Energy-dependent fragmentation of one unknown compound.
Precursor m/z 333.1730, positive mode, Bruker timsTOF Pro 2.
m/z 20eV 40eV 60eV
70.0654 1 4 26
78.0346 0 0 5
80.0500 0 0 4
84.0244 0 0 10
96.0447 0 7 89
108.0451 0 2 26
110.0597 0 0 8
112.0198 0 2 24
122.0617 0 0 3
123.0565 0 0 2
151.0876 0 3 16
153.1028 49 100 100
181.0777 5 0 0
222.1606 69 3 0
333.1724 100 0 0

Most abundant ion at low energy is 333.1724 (C17H22FN4O2+); at high energy it is 153.1028 (C8H13N2O+).
Q: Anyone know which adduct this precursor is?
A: [M+H]+
Q: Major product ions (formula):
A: 222.1606 C12H20N3O+; 153.1028 C8H13N2O+; 112.0198 C5H3FNO+; 96.0447 C5H6NO+; 84.0244 C4H3FN+; 70.0654 C4H8N+
Q: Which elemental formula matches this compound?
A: C17H21FN4O2
Q: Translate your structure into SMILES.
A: CN(C)Cc1cc(OC2CCN(C(=O)c3cc(F)c[nH]3)C2)ccn1
